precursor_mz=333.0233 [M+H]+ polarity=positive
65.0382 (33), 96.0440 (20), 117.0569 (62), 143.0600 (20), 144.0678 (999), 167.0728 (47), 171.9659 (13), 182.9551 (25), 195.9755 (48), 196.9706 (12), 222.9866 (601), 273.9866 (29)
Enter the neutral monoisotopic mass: 332.0160. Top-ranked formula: C15H13BrN2O2. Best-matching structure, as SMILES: c1cc(C2=NN(C(C)=O)C(c3ccco3)C2)ccc1Br. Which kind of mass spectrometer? Orbitrap ID-X. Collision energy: 60% (normalized).
